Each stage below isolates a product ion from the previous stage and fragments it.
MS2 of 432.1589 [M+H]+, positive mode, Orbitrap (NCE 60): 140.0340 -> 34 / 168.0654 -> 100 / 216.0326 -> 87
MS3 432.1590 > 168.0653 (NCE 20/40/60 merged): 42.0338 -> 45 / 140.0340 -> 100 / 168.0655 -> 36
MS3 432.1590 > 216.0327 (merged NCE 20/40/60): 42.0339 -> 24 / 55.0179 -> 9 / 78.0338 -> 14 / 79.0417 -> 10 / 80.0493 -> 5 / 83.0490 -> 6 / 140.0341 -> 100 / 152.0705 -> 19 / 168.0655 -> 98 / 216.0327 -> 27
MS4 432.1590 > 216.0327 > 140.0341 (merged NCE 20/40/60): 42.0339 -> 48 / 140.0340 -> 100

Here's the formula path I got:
C21H26N3O5S+ -(C13H16N2O)-> C8H10NO4S+
Molecular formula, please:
C21H25N3O5S
Library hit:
ETHYL 4-{[2-(2,3-DIHYDRO-1H-INDOLE-1-CARBONYL)PYRROLIDIN-1-YL]SULFONYL}-1-METHYL-1H-PYRROLE-2-CARBOXYLATE
Structural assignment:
CCOC(=O)c1cc(S(=O)(=O)N2CCCC2C(=O)N2CCc3ccccc32)cn1C
